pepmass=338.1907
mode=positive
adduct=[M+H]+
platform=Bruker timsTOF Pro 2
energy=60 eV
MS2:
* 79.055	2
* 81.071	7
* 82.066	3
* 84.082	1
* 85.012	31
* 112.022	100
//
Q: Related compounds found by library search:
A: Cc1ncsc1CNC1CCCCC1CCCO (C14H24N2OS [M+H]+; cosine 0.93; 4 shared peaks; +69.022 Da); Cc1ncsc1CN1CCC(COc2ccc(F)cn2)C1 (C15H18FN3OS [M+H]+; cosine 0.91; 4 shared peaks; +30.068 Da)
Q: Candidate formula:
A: C17H27N3O2S
Q: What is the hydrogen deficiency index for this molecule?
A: 6
Q: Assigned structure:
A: N(Cc1scnc1C)(CC1CCNC1)C(=O)C1CCC(CC)O1
